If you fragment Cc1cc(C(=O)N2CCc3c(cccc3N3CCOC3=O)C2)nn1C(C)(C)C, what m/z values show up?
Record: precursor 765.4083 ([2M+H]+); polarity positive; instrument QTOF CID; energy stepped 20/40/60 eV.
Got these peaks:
intense (>30%): 383.2084 [C21H27N4O3+] / 327.1453 [C17H19N4O3+]
moderate (5-30%): 219.1131 [C12H15N2O2+]
faint (<5%): 109.0406 [C5H5N2O+]
Collision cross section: 268.9
